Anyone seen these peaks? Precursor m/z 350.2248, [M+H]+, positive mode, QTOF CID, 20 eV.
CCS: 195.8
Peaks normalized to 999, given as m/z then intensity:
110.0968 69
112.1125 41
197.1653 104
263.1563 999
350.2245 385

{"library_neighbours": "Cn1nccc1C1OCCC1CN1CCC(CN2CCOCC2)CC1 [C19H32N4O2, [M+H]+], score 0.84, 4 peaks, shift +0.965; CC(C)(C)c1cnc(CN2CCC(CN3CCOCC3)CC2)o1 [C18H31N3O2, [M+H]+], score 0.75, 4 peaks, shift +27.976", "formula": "C19H28FN3O2", "smiles": "O=C(CCN1CCC(CN2CCOCC2)CC1)Nc1cccc(F)c1"}
